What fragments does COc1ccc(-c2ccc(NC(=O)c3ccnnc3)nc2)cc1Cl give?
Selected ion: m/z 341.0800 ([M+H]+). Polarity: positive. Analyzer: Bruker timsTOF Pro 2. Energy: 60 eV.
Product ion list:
strong (>30%): 219.0322 [C11H8ClN2O+] 184.0734 183.0708 175.0178 152.0499 [C11H6N+]
Ion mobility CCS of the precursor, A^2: 189.1
